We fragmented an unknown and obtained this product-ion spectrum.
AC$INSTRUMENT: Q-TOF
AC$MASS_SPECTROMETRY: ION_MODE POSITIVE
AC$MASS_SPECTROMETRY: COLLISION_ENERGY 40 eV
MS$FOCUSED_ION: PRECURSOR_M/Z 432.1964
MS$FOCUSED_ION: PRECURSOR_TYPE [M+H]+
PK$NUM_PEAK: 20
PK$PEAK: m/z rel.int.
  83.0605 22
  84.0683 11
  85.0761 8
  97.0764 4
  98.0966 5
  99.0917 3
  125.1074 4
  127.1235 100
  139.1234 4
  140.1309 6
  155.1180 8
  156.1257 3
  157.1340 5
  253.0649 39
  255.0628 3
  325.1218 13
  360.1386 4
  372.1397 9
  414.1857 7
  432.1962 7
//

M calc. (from [M+H]+): 432.1964 - 1.0073 = 431.1891 Da
Of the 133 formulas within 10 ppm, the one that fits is C22H29N3O4S (+2.9 ppm, RDBE 10).
Going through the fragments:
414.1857 C22H28N3O3S+, loss of water (H2O)
372.1397 C19H22N3O3S+, loss of C3H8O
325.1218 C15H21N2O4S+, loss of C7H9N
155.1180 C8H15N2O+, loss of C14H15NO3S
140.1309 C8H16N2+, loss of C14H14NO4S
127.1235 C7H15N2+, loss of C15H15NO4S
85.0761 C4H9N2+, loss of C18H21NO4S
84.0683 C4H8N2+, loss of C18H22NO4S
83.0605 C4H7N2+, loss of C18H23NO4S
Portions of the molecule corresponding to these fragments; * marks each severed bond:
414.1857 *CC(CC)N1CCN(S(=O)(=O)c2cccc(C(=O)N(C)c3ccccc3)c2)CC1
372.1397 *C(*)N1CCN(S(=O)(=O)c2cccc(C(=O)N(C)c3ccccc3)c2)CC1
325.1218 *C(=O)c1cccc(S(=O)(=O)N2CCN(C(CC)CO)CC2)c1
155.1180 *N1CCN(C(CC)CO)CC1
Final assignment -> 3-{[4-(1-hydroxybutan-2-yl)piperazin-1-yl]sulfonyl}-N-methyl-N-phenylbenzamide, C22H29N3O4S, CCC(CO)N1CCN(S(=O)(=O)c2cccc(C(=O)N(C)c3ccccc3)c2)CC1
